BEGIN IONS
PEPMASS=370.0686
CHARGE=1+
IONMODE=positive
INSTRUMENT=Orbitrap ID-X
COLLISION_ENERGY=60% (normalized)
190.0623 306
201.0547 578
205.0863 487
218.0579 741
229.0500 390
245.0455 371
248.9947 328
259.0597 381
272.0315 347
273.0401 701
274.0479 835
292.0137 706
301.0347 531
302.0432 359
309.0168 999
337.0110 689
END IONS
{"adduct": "[M+NH4]+", "formula": "C16H13ClO7", "np_class": "Shikimates and Phenylpropanoids > Coumarins > Isocoumarins", "smiles": "COC1=C(Cl)C(C)(O)c2c(oc(=O)c3c(O)cc(OC)cc23)C1=O", "name": "(1R)-2-chloro-1,7-dihydroxy-3,9-dimethoxy-1-methylbenzo[c]chromene-4,6-dione"}
